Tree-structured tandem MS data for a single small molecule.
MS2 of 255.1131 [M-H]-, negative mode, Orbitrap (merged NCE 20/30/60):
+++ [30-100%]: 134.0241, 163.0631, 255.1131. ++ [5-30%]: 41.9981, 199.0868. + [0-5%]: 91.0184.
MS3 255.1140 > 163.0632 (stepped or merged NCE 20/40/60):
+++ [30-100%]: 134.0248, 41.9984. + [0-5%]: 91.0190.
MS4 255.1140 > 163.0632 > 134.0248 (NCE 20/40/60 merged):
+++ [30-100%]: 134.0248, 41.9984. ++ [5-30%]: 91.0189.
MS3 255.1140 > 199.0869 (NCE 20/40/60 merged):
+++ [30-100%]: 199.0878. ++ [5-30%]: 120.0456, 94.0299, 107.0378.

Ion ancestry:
C15H15N2O2- -(C6H6N)-> C9H9NO2- -(C2H5)-> C7H4NO2-
C15H15N2O2- -(C3H4O)-> C12H11N2O-
formula: C15H16N2O2
smiles: n1cccc(COc2cccc(NC(=O)CC)c2)c1
